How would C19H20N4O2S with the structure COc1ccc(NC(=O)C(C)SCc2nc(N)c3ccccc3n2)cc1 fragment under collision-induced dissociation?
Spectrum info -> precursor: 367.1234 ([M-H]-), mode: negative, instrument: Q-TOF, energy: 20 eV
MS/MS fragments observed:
TALL: 158.072 [C9H8N3-] / 208.044 [C10H10NO2S-]. MEDIUM: 188.029 [C9H6N3S-] / 189.037 / 210.067 / 211.075 / 333.135 / 367.124 [C19H19N4O2S-].
CCS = 191.8
